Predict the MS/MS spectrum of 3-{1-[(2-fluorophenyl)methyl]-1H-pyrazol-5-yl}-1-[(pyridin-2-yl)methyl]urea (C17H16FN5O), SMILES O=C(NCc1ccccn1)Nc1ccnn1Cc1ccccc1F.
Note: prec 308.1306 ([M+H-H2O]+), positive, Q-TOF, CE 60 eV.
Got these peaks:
{"masses": [65.039,77.039,79.054,91.055,103.055,105.070,115.055,117.070,127.055,128.063,129.070,130.078,143.086,145.102], "heights": [22,63,50,999,155,494,563,807,60,216,292,402,111,275]}
Collision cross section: 170.7
